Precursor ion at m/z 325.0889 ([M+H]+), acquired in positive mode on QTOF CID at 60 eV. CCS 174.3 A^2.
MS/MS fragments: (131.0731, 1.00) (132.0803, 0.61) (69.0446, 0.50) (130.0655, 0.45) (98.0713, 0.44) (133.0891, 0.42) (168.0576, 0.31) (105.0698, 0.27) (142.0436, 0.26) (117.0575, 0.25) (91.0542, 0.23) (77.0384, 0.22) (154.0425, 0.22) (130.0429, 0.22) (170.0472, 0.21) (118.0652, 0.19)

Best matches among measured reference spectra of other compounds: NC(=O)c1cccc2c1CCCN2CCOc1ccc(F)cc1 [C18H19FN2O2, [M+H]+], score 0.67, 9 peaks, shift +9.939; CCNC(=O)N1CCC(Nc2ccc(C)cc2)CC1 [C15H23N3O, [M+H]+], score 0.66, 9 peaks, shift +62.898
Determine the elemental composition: C14H17ClN4OS
Which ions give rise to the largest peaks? 132.0803 C9H10N+; 131.0731 C9H9N+; 130.0655 C9H8N+
Molecular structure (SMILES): Cc1cc(C)c(NC(=O)CSc2nnc(C)n2C)c(Cl)c1
